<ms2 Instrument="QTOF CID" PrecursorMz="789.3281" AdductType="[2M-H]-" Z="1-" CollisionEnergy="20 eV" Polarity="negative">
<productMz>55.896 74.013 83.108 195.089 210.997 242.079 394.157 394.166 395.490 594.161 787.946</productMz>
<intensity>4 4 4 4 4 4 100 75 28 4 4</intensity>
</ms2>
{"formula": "C19H26FN3O3S", "groups": "amide, sulfonamide, benzene ring, indole, piperidine, aryl fluoride", "smiles": "N(C(=O)C1CCN(S(=O)(=O)c2c[nH]c3cccc(F)c23)CC1)C(C)C(C)C"}
